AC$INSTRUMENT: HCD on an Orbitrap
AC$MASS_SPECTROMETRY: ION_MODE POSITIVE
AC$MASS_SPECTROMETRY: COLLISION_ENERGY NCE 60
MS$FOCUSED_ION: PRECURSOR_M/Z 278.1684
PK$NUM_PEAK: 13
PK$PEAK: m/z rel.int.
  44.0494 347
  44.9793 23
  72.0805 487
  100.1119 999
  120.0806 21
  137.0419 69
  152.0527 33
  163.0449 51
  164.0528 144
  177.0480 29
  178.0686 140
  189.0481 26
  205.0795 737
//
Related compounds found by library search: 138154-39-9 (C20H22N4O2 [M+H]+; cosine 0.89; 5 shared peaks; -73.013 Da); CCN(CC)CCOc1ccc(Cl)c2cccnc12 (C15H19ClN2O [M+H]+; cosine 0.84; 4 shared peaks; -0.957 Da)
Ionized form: [M+H]+
Neutral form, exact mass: 277.1613
Possible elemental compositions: C15H23N3S (-0.5 ppm), C14H25ClFNO (+0.9 ppm), C13H25FNO2P (+1.6 ppm), C12H24FN3OS (-4.6 ppm); 5 CHNOPSFCl formulas within 5 ppm
Which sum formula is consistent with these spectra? C15H23N3S
Functional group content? tertiary amine, benzene ring, thiazole
Resolved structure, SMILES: CCN(CC)CCNc1nc2c(C)ccc(C)c2s1
